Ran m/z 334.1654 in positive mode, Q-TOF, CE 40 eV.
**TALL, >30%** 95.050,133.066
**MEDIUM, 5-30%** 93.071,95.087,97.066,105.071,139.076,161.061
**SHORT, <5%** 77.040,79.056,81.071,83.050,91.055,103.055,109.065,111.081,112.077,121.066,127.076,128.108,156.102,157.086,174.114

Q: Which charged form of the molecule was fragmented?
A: [M+H]+
Q: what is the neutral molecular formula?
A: C18H23NO5
Q: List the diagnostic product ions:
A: 91.055 = benzyl/tropylium
Q: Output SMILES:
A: O=C(NCC(C(=O)O)C1CCOCC1)C1COc2ccccc2C1
